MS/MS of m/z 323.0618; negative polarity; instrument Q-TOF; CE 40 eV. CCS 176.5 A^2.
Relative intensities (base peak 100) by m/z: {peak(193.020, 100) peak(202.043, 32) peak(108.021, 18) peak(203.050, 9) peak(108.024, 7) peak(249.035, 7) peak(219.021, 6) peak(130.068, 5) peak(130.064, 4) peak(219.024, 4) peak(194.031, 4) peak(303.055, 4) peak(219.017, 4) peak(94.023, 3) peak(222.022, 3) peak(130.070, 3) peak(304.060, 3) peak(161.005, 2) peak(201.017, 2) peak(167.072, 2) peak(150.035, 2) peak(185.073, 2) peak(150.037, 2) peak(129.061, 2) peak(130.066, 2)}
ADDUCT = [M-H]-
NEUTRAL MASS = 324.0692
FRAGMENTS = 303.055 C13H11N4O3S-; 222.022 C10H8NO3S-; 219.024 C7H8FN2O3S-; 202.043 C10H5FN3O-; 94.023 C6H3F-
FORMULA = C13H13FN4O3S
SMILES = n1cc(NC(=O)c2ccc(F)c(S(=O)(=O)NC3CC3)c2)c[nH]1
